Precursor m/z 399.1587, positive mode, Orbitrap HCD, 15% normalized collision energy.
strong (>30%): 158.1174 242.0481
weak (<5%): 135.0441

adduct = [M+H]+
neutral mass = 398.1512
candidate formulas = C18H26N2O6S (+0.7 ppm), C10H26Cl2F2N8O2 (-2.4 ppm), C11H23FN8O5S (+4.5 ppm); 69 CHNOPSFCl formulas within 5 ppm
formula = C18H26N2O6S
fragments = 242.0481 C10H12NO4S+; 158.1174 C8H16NO2+; 135.0441 C8H7O2+
diagnostic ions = 135.0441 = methylenedioxybenzyl or methoxybenzoyl
smiles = CCOC(=O)C1CCN(S(=O)(=O)CCNC(=O)c2ccc(OC)cc2)CC1
